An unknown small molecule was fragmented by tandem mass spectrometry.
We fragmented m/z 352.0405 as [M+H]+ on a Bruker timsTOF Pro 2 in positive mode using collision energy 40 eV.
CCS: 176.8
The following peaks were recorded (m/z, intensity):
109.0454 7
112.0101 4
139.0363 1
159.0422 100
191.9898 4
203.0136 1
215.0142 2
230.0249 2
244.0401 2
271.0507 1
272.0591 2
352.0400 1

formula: C12H12F3N3O2S2
smiles: CN(Cc1ccc(C(F)(F)F)cc1)c1ncc(S(N)(=O)=O)s1
name: 2-[methyl({[4-(trifluoromethyl)phenyl]methyl})amino]-1,3-thiazole-5-sulfonamide
